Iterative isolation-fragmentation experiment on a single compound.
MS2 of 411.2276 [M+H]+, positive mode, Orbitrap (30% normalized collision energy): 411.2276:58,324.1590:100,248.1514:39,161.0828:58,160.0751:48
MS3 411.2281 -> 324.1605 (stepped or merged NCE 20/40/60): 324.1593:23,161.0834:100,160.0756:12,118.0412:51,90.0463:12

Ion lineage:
C24H31N2O4+ -(C4H9NO)-> C20H22NO3+
Formula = C24H30N2O4
Smiles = CC1(C)Cc2cccc(OCc3ccc(C(=O)NCCN4CCOCC4)cc3)c2O1
